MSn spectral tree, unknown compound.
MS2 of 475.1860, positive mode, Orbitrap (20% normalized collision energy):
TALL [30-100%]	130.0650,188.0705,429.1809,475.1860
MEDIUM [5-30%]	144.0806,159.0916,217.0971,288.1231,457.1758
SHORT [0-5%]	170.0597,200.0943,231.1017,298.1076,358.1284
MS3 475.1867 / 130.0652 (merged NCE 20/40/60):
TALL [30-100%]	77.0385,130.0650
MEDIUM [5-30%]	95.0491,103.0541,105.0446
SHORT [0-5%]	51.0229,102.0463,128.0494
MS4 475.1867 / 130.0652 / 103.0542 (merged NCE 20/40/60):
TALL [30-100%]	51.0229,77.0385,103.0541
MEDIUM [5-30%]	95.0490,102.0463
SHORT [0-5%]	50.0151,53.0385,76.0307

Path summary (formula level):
C27H27N2O6+, minus C18H19NO6 gives C9H8N+, minus CHN gives C8H7+
- Adduct: [M+H]+
- Candidate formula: C27H26N2O6
- Name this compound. EiM07-17243
- Any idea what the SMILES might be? C1CCCc2c1c1ccc(OCC(=O)NC(Cc3c[nH]c4ccccc34)C(=O)O)c(C)c1oc2=O
